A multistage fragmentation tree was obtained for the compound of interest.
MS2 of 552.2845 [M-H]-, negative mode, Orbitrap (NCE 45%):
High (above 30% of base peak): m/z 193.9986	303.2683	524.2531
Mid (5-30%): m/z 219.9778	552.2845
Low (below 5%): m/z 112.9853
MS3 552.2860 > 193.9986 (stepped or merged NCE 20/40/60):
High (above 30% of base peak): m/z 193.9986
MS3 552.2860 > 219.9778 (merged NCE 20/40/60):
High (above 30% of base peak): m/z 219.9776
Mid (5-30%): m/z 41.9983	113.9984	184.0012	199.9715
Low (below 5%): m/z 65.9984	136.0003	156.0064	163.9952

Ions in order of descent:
C31H42ClF3NO2- -(C24H38O2)-> C7H4ClF3N-
C31H42ClF3NO2- -(C23H40O)-> C8H2ClF3NO-
{"formula": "C31H43ClF3NO2", "class": "Benzenoids > Benzene and substituted derivatives > Anilides", "smiles": "CCCCCCCCCCCCCCCc1cccc(OCC)c1C(=O)Nc1ccc(Cl)c(C(F)(F)F)c1", "name": "CTPB"}
